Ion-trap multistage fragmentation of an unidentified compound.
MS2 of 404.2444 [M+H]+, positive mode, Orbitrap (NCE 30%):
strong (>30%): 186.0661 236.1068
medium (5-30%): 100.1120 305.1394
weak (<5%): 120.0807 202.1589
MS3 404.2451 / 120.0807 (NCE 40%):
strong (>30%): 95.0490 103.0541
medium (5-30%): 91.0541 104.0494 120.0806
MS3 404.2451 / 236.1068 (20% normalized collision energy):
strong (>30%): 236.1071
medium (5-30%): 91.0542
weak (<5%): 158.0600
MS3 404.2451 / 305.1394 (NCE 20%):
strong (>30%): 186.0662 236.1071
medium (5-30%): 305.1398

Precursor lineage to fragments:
C24H30N5O+, minus C16H20N4O gives C8H10N+
C24H30N5O+, minus C8H16N4 gives C16H14NO+
C24H30N5O+, minus C6H13N gives C18H17N4O+
{"formula": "C24H29N5O", "smiles": "CC1CCN(C(CNC(=O)c2ccccc2Cn2cncn2)c2ccccc2)CC1"}
